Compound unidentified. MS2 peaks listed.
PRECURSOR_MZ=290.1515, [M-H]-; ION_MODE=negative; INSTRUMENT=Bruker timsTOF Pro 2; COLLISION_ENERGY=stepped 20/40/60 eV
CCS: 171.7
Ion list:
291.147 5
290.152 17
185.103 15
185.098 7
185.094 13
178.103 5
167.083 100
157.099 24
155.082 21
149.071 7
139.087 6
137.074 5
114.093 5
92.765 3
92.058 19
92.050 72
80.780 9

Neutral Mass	291.1583
Formula	C15H21N3O3
Groups	amide, lactam, alcohol, pyridine
Smiles	O=C1C(O)CCCCN1CC(=O)NCCc1ccncc1
